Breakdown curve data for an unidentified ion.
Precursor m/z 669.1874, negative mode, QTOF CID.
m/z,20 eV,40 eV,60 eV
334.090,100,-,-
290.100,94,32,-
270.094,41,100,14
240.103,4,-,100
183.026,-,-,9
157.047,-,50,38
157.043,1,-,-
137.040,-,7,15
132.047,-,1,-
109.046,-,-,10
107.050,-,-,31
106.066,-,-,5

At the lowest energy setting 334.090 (C17H14F2NO4-) is the base peak; at the highest, 240.103 (C15H14NO2-) is.
Question: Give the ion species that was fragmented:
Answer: [2M-H]-
Question: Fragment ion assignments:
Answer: 334.090 C17H14F2NO4-; 290.100 C16H14F2NO2-; 240.103 C15H14NO2-; 157.047 C8H7F2O-; 137.040 C8H6FO-; 107.050 C7H7O-
Question: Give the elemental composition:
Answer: C17H15F2NO4
Question: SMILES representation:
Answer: O=C(O)Cc1cccc(NC(=O)Cc2cccc(OC(F)F)c2)c1
